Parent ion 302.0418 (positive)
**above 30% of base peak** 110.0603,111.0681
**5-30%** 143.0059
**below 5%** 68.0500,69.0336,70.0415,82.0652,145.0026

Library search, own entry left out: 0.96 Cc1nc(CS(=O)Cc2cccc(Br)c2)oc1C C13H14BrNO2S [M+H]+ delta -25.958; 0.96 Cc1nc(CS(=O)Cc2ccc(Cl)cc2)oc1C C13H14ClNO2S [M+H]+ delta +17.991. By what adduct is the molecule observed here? [M+H]+. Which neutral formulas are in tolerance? C11H7ClF3N5 (+1.0 ppm), C13H13ClFNO2S (+1.9 ppm), C15H12NO2PS (+6.3 ppm), C10H11N3O6S (-7.7 ppm), C7H16N3O4PS2 (+8.4 ppm); 61 CHNOPSFCl formulas within 10 ppm. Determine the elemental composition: C13H13ClFNO2S. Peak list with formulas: 143.0059 C7H5ClF+; 111.0681 C6H9NO+; 110.0603 C6H8NO+; 68.0500 C4H6N+. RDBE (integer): 7. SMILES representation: o1c(CS(=O)Cc2ccc(F)cc2Cl)nc(C)c1C. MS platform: Bruker timsTOF Pro 2. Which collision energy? 40 eV. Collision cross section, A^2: 154.9.
